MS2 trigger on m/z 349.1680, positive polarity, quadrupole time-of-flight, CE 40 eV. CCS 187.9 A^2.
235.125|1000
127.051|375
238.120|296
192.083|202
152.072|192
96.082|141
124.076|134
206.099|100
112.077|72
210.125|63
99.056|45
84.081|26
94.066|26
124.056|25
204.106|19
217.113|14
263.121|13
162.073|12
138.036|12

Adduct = [M+H]+
Candidate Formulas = C17H21FN4O3 (+2.7 ppm), C12H22ClFN8O (+5.2 ppm), C15H21ClN8 (+8.5 ppm); 58 CHNOPSFCl formulas within 10 ppm
Formula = C17H21FN4O3
Groups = amide, imide, tertiary amine, urea, benzene ring, piperidine, aryl fluoride
Smiles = N1(C(=O)CN2CCC(C(=O)Nc3ccc(F)cc3)CC2)CCNC1=O
Name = N-(4-fluorophenyl)-1-[2-oxo-2-(2-oxoimidazolidin-1-yl)ethyl]piperidine-4-carboxamide
